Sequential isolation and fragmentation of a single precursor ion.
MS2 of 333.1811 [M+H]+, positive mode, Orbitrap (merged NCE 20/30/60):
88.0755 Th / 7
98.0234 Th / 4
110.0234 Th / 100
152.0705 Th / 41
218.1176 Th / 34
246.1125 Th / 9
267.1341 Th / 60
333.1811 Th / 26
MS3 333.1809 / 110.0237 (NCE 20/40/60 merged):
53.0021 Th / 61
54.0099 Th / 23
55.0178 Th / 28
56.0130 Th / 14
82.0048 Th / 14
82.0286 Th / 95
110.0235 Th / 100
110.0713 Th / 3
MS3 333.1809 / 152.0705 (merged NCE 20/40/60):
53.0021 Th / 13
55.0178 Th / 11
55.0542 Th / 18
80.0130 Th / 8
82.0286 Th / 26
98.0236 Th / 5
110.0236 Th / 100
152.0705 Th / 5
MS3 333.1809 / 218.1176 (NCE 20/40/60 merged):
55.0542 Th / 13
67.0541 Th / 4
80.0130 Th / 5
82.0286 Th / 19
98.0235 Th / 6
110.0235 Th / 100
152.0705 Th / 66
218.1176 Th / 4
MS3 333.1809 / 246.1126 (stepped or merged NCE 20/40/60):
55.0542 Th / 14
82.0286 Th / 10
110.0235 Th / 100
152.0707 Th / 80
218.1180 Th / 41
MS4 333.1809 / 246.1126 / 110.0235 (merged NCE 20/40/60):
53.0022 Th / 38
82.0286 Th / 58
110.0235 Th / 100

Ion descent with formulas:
C18H25N2O4+, minus C10H15NO2 gives C8H10NO2+
C18H25N2O4+, minus C5H9NO2 gives C13H16NO2+
C18H25N2O4+, minus C4H9NO gives C14H16NO3+
1. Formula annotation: C18H24N2O4
2. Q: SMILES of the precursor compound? CCCC(C(=O)N1CCOCC1)N1C(=O)C2C3C=CC(C3)C2C1=O
